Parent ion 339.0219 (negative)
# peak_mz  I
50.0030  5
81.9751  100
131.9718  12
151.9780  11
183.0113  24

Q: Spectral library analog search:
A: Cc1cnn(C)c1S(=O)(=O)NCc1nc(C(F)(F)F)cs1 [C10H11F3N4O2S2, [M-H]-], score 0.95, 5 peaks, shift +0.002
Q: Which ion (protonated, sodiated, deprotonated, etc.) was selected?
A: [M-H]-
Q: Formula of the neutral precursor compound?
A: C14H13ClN2O4S
Q: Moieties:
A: carboxylic acid; sulfonamide; benzene ring; pyridine; aryl chloride
Q: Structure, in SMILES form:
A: c1ccc(C(CC(=O)O)NS(=O)(=O)c2cccnc2)cc1Cl
Q: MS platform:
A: Orbitrap ID-X
Q: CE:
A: NCE 60%
